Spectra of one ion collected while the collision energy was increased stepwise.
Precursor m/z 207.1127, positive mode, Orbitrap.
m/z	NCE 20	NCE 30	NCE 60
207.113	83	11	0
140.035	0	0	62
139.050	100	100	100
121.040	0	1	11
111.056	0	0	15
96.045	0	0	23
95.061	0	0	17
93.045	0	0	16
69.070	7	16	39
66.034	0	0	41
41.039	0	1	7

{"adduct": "[M+H]+", "fragments": "139.050 C6H7N2O2+; 121.040 C6H5N2O+; 111.056 C5H7N2O+; 96.045 C5H6NO+; 95.061 C5H7N2+; 93.045 C5H5N2+; 69.070 C5H9+", "formula": "C11H14N2O2", "smiles": "O=C(O)c1ccnc(NC2CCCC2)c1", "name": "2-(CYCLOPENTYLAMINO)ISONICOTINIC ACID"}
